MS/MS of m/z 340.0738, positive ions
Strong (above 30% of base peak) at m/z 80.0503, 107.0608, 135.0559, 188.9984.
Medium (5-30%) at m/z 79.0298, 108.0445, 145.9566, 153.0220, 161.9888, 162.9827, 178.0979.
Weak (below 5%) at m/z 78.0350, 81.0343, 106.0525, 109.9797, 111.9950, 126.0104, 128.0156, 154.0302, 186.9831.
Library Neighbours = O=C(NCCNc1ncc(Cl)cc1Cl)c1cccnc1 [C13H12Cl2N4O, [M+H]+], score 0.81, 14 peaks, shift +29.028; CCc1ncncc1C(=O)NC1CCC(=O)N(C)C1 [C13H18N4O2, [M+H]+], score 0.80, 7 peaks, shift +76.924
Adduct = [M+H]+
Formula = C14H15Cl2N5O
Smiles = n1cnc(CC)c(C(=O)NCCNc2ncc(Cl)cc2Cl)c1
Instrument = Bruker timsTOF Pro 2
Collision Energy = 60 eV
Ccs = 179.0
